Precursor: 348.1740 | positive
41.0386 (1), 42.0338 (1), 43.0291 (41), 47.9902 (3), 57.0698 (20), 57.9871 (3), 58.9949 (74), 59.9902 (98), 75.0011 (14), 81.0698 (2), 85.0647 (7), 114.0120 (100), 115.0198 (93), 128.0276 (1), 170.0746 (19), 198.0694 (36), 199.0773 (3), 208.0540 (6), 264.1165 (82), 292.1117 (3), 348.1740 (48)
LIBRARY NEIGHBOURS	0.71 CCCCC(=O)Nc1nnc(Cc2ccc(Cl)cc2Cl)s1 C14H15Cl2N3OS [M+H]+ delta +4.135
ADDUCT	[M+H]+
FORMULA	C18H25N3O2S
FRAGMENTS	264.1165 C13H18N3OS+, 198.0694 C8H12N3OS+, 115.0198 C3H5N3S+, 114.0120 C3H4N3S+, 57.0698 C4H9+
SMILES	C(=O)(CCCC)Nc1nnc(COc2ccc(C(C)(C)C)cc2)s1
INSTRUMENT	Orbitrap ID-X, MSn scans merged into one pseudo-MS2
COLLISION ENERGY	NCE 20/30/40/60 merged
